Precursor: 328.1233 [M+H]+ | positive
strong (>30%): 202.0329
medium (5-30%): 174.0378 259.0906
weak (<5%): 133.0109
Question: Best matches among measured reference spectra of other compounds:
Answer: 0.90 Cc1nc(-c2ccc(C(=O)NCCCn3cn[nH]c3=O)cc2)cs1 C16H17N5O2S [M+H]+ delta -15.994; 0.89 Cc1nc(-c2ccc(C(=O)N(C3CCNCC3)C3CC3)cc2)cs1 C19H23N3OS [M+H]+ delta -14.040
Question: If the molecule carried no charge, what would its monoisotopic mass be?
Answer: 327.1154
Question: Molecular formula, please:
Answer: C16H17N5OS
Question: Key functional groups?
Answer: amide, benzene ring, thiazole
Question: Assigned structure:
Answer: Cc1nc(-c2ccc(C(=O)NCCCn3cncn3)cc2)cs1
Question: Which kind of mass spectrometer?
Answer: Bruker timsTOF Pro 2
Question: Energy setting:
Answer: 40 eV
Question: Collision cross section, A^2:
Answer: 254.6
